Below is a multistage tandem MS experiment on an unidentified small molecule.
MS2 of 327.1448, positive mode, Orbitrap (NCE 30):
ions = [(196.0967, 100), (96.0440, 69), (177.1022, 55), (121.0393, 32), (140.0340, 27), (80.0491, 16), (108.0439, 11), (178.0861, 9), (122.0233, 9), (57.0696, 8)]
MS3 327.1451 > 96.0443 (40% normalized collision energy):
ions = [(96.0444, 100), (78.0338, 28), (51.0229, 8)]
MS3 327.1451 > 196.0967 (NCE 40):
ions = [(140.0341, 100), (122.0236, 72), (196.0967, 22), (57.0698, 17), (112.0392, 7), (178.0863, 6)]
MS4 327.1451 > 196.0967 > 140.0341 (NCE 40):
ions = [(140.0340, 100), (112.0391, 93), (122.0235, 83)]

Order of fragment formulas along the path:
C17H19N4O3+ -(C12H13N3O2)-> C5H6NO+
Precursor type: [M+H]+. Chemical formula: C17H18N4O3. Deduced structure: CC(C)Cn1cccc(-c2nc(Cn3ccccc3=O)no2)c1=O.
